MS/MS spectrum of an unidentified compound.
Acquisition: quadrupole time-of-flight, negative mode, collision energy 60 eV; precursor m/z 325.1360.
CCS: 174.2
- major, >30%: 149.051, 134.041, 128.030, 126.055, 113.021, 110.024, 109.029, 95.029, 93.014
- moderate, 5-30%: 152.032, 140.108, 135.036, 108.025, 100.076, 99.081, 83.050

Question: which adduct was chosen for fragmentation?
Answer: [M-H]-
Question: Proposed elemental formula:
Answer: C16H20F2N2O3
Question: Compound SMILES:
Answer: CC(C)(CC(=O)NC1CCN(c2ccc(F)cc2F)C1)C(=O)O
Question: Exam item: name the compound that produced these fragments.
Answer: 3-{[1-(2,4-difluorophenyl)pyrrolidin-3-yl]carbamoyl}-2,2-dimethylpropanoic acid
